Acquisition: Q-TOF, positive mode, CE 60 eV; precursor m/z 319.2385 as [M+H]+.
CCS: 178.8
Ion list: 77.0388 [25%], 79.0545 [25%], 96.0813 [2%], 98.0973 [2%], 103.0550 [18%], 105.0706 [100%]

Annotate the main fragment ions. 105.0706 C8H9+; 79.0545 C6H7+; 77.0388 C6H5+. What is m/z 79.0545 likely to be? C6H7+. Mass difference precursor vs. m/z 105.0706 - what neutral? C11H22N2O2. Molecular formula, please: C19H30N2O2. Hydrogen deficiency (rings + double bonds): 6. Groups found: amide, alcohol, tertiary amine, benzene ring, piperidine. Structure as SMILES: Cc1ccc(CN2CCC(CNC(=O)C(O)C(C)C)CC2)cc1.
